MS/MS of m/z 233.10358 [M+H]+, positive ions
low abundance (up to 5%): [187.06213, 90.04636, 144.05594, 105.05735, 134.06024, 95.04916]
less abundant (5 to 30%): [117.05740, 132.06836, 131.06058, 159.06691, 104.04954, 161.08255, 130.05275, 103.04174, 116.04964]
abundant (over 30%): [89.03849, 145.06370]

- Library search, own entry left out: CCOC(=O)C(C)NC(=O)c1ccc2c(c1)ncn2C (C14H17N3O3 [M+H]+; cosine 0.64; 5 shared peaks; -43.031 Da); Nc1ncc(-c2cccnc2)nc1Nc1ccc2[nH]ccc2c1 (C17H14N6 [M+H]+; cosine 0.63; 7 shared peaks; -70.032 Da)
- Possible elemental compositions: C11H12N4O2 (+1.2 ppm), C6H15F3N4S (-2.8 ppm), C11H20OS2 (+3.2 ppm), C8H13FN4O3 (-3.7 ppm), C6H13ClN8 (+4.9 ppm); 6 CHNOPSFCl formulas within 5 ppm
- Identify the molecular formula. C11H12N4O2
- Parent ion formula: C11H13N4O2+
- Fragment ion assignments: 187.06213 C9H7N4O+; 161.08255 C8H9N4+; 159.06691 C8H7N4+; 131.06058 C8H7N2+; 130.05275 C8H6N2+
- Identify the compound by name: todralazine
- Inferred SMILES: O=C(NNc1nncc2ccccc12)OCC
- Instrument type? Orbitrap ID-X
- Which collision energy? NCE 60
